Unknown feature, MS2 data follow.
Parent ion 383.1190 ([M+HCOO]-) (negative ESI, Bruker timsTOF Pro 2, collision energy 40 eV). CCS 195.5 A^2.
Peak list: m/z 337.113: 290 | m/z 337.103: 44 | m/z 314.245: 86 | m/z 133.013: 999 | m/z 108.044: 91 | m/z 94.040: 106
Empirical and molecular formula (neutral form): C18H18N4OS
Identify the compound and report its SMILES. O=C(c1cc2ccccc2s1)N1CCC(Nc2cccnn2)CC1
